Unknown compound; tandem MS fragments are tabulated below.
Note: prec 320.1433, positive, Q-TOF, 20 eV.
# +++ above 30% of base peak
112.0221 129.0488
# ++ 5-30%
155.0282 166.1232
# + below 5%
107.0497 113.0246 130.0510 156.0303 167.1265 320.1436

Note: [M+H]+ assumed; M = 320.1433 - 1.0073 = 319.1360 Da.
Elemental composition C16H21N3O2S (+1.8 ppm, RDBE 8), picked from 41 formulas within 10 ppm.
Formulas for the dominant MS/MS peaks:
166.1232 C10H16NO+, loss of C6H6N2OS
155.0282 C6H7N2OS+, loss of C10H15NO
129.0488 C5H9N2S+, loss of C11H13NO2
112.0221 C5H6NS+, loss of C11H16N2O2
Structure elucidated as Cc1csc(CNC(=O)NC(C)CCc2ccc(O)cc2)n1; its formula is C16H21N3O2S.
